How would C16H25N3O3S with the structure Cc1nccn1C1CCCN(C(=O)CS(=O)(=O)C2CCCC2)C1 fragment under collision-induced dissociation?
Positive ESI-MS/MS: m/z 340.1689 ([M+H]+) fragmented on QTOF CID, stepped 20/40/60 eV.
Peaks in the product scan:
intense (>30%): 84.081 [C5H10N+],340.170 [C16H26N3O3S+]
moderate (5-30%): 82.065 [C5H8N+],83.060 [C4H7N2+],83.073 [C5H9N+],110.060 [C6H8NO+],125.084 [C7H11NO+],126.092 [C7H12NO+],258.116 [C12H20NO3S+]
faint (<5%): 67.054 [C5H7+],68.050 [C4H6N+],72.044 [C3H6NO+],164.119 [C9H14N3+],172.043 [C7H10NO2S+],190.054 [C7H12NO3S+],204.070 [C8H14NO3S+]
Collision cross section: 177.8
